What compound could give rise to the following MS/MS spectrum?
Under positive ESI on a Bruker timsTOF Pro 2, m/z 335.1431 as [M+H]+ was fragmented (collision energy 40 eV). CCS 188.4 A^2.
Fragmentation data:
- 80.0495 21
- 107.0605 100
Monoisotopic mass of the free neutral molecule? 334.1351
Ion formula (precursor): C17H23N2O3S+
Annotated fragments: 107.0605 C6H7N2+; 80.0495 C5H6N+
Can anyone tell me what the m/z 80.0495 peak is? C5H6N+
Neutral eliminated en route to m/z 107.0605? C11H16O3S
Molecular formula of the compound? C17H22N2O3S
Ring/double-bond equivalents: 8
Does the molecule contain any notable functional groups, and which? methoxy; sulfonamide; benzene ring; pyridine
In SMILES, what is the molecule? COc1cc(C)c(S(=O)(=O)NCc2ccncc2)cc1C(C)C
